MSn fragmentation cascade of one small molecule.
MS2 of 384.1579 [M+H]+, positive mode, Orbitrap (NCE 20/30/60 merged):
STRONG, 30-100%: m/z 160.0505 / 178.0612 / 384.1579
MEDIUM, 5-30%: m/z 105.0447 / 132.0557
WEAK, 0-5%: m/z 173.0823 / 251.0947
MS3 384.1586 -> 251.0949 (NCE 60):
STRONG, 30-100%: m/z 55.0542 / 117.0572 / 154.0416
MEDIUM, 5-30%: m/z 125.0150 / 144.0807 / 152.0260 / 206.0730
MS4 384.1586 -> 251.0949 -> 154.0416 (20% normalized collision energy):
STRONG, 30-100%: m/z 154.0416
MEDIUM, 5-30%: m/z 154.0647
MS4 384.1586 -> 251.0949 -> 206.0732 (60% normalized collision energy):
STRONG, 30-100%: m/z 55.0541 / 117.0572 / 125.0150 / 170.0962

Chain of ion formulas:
C20H23ClN5O+ -(C7H7N3)-> C13H16ClN2O+ -(C5H7NO)-> C8H9ClN+
C20H23ClN5O+ -(C7H7N3)-> C13H16ClN2O+ -(CH3NO)-> C12H13ClN+
FORMULA	C20H22ClN5O
SMILES	Cc1ccc(Cl)cc1N1CCC(CNC(=O)c2c(C)nn3cccnc23)C1
